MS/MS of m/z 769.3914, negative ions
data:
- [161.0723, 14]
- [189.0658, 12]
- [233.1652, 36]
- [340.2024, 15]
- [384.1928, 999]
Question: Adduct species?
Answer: [2M-H]-
Question: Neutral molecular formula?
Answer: C21H27N3O4
Question: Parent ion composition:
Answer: C42H53N6O8-
Question: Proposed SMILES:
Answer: c1cc(-c2nn(C)cc2C(=O)N2CCC3CC(CC(=O)O)CCC3C2)oc1C
Question: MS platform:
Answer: Bruker timsTOF Pro 2
Question: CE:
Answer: 60 eV
Question: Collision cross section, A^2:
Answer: 280.0
